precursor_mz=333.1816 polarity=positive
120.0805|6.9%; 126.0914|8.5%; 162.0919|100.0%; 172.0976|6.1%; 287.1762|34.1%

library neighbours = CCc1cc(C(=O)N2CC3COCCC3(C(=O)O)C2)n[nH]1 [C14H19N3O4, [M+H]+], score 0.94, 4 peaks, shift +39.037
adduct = [M+H]+
formula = C18H24N2O4
groups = carboxylic acid; amide; benzene ring
smiles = CC(=O)Nc1cccc(C(C)NC(=O)C2CCC(C(=O)O)CC2)c1
name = (1r,4r)-4-{[1-(3-acetamidophenyl)ethyl]carbamoyl}cyclohexane-1-carboxylic acid
instrument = Bruker timsTOF Pro 2
collision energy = 20 eV
ccs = 182.8
